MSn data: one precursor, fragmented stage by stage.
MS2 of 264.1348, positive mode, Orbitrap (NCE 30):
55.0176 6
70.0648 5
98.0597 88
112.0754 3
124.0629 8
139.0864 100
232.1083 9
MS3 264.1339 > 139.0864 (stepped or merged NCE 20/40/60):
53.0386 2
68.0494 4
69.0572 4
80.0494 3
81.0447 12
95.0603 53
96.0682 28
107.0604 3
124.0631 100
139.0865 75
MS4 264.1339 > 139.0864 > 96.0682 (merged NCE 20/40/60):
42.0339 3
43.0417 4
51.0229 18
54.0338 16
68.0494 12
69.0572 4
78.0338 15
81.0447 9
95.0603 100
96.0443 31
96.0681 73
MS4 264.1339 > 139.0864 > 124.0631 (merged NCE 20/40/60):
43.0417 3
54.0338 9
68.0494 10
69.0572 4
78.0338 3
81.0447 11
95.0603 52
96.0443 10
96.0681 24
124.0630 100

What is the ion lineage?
C13H18N3O3+ -(C6H7NO2)-> C7H11N2O+ -(C2H3O)-> C5H8N2+
C13H18N3O3+ -(C6H7NO2)-> C7H11N2O+ -(CH3)-> C6H8N2O+
{"adduct": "[M+H]+", "formula": "C13H17N3O3", "smiles": "Cc1cnc(OC)c(NC(=O)C2CCCC(=O)N2)c1"}
